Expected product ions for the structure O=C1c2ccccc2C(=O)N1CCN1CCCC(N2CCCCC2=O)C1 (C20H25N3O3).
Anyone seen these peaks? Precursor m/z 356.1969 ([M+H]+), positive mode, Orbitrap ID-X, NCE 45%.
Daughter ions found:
strong (>30%): 174.0550 [C10H8NO2+] 257.1284 [C15H17N2O2+]
medium (5-30%): 147.0440
weak (<5%): 203.0816 [C11H11N2O2+]
